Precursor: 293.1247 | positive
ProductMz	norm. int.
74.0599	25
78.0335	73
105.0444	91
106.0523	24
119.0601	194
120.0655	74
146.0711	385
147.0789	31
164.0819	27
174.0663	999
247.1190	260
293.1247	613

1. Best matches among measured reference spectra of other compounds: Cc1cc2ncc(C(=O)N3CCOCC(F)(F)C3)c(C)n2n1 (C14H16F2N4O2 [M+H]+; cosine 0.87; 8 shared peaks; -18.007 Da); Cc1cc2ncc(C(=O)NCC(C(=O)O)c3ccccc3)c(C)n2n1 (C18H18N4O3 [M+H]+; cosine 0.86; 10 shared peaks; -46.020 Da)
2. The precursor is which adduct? [M+H]+
3. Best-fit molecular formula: C13H16N4O4
4. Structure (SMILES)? Cc1cc2ncc(C(=O)NCC(C)(O)C(=O)O)c(C)n2n1
5. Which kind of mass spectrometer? Orbitrap ID-X
6. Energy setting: stepped or merged NCE 20/30/60
